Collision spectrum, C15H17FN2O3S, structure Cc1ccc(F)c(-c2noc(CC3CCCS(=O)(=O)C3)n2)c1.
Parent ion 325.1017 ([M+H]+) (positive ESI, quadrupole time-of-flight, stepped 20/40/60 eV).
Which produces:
- S (30-100%): 147.0484, 175.0431, 325.1018
- M (5-30%): 79.0550, 81.0705, 151.0677
- W (0-5%): 77.0392, 83.0861
